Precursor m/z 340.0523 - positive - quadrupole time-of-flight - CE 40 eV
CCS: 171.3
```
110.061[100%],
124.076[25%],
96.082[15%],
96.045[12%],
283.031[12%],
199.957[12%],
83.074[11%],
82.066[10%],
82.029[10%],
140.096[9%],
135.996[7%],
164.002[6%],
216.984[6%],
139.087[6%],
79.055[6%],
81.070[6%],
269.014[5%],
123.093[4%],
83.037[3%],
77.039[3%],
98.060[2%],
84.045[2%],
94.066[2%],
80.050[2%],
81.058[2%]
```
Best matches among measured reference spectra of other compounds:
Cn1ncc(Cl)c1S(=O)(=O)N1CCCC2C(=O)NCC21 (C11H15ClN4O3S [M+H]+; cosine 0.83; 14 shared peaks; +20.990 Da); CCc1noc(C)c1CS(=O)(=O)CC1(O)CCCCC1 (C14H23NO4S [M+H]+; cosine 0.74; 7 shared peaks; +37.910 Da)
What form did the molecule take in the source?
[M+H]+
Mass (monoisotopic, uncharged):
339.0444
Possible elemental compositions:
C9H17ClF3N3OS2 (-1.0 ppm), C14H14ClN3O3S (+1.7 ppm), C12H16ClFNO5P (+3.4 ppm), C13H11F2N5S2 (+7.8 ppm), C13H11FN3O5P (+8.8 ppm); 109 CHNOPSFCl formulas within 10 ppm
Based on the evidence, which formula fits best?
C14H14ClN3O3S
MS2 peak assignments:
283.031 C12H12ClN2O2S+; 124.076 C7H10NO+; 110.061 C6H8NO+; 96.082 C6H10N+; 96.045 C5H6NO+
Compound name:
2-{[(4aR,7aS)-5-oxo-octahydro-1H-pyrrolo[3,4-b]pyridin-1-yl]sulfonyl}-6-chlorobenzonitrile
Connectivity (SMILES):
N#Cc1c(Cl)cccc1S(=O)(=O)N1CCCC2C(=O)NCC21
